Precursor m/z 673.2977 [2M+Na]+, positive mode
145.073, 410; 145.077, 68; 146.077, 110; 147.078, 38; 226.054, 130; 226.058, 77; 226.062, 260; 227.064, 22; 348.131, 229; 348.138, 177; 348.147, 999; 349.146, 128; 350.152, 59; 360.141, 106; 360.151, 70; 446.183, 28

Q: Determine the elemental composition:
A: C17H19N5O2
Q: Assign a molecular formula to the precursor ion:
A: C34H38N10NaO4+
Q: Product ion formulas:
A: 145.077 C9H9N2+; 145.073 C7H10N2Na+
Q: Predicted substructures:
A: urea, pyridine, furan, pyrazole
Q: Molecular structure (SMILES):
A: Cc1ccc(Cn2nccc2NC(=O)NC(C)c2ccccn2)o1
Q: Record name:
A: 3-{1-[(5-methylfuran-2-yl)methyl]-1H-pyrazol-5-yl}-1-[1-(pyridin-2-yl)ethyl]urea
Q: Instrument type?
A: Bruker timsTOF Pro 2
Q: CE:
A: stepped 20/40/60 eV
Q: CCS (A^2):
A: 257.6
